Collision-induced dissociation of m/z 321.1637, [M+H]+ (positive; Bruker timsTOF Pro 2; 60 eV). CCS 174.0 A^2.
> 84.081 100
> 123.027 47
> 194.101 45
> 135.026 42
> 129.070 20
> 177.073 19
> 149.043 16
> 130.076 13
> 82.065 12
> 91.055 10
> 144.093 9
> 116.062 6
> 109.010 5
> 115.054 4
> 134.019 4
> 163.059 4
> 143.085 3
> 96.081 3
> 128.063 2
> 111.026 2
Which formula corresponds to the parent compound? C17H24N2O2S
Annotated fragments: 194.101 C11H16NS+; 177.073 C11H13S+; 149.043 C9H9S+; 135.026 C8H7S+; 123.027 C7H7S+; 109.010 C6H5S+; 84.081 C5H10N+; 82.065 C5H8N+
What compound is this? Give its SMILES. CCCC(=O)NCC(=O)N1CCC(CSc2ccccc2)C1
Which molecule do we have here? N-(2-oxo-2-{3-[(phenylsulfanyl)methyl]pyrrolidin-1-yl}ethyl)butanamide
